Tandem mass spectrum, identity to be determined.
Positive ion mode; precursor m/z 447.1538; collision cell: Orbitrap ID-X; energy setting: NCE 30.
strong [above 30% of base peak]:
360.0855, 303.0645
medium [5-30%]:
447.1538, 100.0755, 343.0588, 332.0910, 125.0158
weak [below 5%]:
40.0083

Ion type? [M+H]+. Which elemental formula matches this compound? C20H23ClN6O4. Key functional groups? amide; tertiary amine; benzene ring; morpholine; imidazole; pyrimidine; aryl chloride. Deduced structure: Cn1c(=O)n(Cc2ccc(Cl)cc2)c(=O)c2c1nc(CN1CCOCC1)n2CC(N)=O.
